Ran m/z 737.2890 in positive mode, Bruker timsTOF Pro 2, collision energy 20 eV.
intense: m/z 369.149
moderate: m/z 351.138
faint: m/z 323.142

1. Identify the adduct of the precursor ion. [2M+H]+
2. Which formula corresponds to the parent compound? C17H24N2O5S
3. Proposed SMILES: CN(C)C(=O)c1cccc(S(=O)(=O)NCC2CCC(C(=O)O)CC2)c1
4. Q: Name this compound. (1r,4r)-4-{[3-(dimethylcarbamoyl)benzenesulfonamido]methyl}cyclohexane-1-carboxylic acid
